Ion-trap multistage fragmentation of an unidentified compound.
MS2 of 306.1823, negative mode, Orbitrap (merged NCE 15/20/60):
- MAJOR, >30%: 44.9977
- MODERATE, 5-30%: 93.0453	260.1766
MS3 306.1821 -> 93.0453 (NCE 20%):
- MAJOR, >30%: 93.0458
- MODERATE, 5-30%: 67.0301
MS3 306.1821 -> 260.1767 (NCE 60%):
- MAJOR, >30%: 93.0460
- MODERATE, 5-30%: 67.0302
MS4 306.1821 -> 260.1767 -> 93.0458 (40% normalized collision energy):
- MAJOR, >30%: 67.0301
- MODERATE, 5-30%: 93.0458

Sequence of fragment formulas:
C16H24N3O3- -(C11H19NO3)-> C5H5N2-
C16H24N3O3- -(CH2O2)-> C15H22N3O- -(C10H17NO)-> C5H5N2-
Question: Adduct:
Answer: [M+HCOO]-
Question: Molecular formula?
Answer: C15H23N3O
Question: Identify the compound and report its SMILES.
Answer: CCC(NC(=O)Cc1cncnc1)C1CCCCC1
